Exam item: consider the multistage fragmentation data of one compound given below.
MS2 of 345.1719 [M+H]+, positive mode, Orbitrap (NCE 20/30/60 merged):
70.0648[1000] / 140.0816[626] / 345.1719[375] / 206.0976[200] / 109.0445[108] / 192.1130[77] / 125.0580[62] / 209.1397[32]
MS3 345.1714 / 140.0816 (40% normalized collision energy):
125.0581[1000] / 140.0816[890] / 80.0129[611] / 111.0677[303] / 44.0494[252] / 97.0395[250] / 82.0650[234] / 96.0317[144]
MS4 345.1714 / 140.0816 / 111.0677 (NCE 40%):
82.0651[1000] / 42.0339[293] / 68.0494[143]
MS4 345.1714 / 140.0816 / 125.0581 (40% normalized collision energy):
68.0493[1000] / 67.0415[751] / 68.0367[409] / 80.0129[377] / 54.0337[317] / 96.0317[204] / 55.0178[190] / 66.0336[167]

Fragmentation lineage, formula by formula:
C18H22FN4O2+, minus C12H12FNO gives C6H10N3O+, minus HN2 gives C6H9NO+
C18H22FN4O2+, minus C12H12FNO gives C6H10N3O+, minus CH3 gives C5H7N3O+
Q: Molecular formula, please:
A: C18H21FN4O2
Q: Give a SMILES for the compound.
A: CN(C)c1ccc(OC2CCN(C(=O)Cc3ccc(F)cc3)C2)nn1
